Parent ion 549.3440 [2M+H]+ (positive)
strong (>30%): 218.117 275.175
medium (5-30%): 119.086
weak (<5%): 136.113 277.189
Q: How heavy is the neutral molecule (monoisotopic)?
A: 274.1681
Q: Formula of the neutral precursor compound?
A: C16H22N2O2
Q: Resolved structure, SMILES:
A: CCN1CC(C(=O)NCCc2cccc(C)c2)CC1=O
Q: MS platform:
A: Bruker timsTOF Pro 2
Q: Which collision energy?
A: 40 eV
Q: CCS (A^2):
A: 237.5
